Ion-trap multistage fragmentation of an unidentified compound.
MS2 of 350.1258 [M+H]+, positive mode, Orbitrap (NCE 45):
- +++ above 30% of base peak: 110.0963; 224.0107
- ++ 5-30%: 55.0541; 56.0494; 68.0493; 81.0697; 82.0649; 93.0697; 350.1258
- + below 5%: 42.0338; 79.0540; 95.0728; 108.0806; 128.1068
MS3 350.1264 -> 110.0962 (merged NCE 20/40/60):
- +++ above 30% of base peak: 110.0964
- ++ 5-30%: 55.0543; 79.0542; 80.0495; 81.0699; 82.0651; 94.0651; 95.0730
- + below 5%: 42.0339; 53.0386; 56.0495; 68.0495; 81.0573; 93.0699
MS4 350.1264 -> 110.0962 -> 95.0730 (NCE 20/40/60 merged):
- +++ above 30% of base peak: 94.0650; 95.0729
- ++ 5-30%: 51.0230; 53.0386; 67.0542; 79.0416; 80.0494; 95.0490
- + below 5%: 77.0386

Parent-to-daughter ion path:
C17H21ClN3O3+ -(C10H9ClN2O3)-> C7H12N+ -(CH3)-> C6H9N+
{"formula": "C17H20ClN3O3", "name": "Azasetron", "smiles": "CN1C(=O)COc2c(C(=O)NC3CN4CCC3CC4)cc(Cl)cc21"}
